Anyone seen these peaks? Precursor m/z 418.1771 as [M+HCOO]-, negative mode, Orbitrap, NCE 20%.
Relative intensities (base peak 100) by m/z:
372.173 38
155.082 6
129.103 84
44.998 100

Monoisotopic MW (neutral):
373.1802
What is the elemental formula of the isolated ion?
C21H25FN3O5-
Identify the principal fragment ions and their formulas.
372.173 C20H23FN3O3-, 155.082 C7H11N2O2-, 129.103 C6H13N2O-
Fragment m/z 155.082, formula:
C7H11N2O2-
What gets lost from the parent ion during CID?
CH2O2 (formic acid from the adduct) to 372.173
Which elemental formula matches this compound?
C20H24FN3O3
IHD?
10
Which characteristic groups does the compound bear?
amide, urea, benzene ring, aryl fluoride
Translate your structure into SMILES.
CCCNC(=O)C(C)NC(=O)NCc1cccc(Oc2ccccc2F)c1
Identify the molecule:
2-[({[3-(2-fluorophenoxy)phenyl]methyl}carbamoyl)amino]-N-propylpropanamide
